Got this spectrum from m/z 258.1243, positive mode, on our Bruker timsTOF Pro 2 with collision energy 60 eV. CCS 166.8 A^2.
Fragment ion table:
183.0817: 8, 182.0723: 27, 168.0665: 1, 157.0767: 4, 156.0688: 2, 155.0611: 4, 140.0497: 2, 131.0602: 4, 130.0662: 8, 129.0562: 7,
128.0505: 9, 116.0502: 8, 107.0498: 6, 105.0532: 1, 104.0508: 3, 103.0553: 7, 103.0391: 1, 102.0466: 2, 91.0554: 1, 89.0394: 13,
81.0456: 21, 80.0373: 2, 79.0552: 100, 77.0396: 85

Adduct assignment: [M+H]+
Molecular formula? C14H15N3O2
Give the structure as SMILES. CCOC(C(=O)Nc1cnccn1)c1ccccc1
